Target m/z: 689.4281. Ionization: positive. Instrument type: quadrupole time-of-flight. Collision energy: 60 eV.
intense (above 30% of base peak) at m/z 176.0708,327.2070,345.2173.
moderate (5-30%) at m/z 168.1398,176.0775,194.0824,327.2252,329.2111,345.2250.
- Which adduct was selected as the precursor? [2M+H]+
- Molecular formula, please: C20H28N2O3
- Annotate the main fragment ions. 345.2173 C20H29N2O3+; 327.2070 C20H27N2O2+; 176.0708 C10H10NO2+; 168.1398 C10H18NO+
- Unsaturation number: 8
- Connectivity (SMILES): CC(=O)NCc1cccc(C(=O)N2CCC3(CCC(O)CC3)CC2)c1
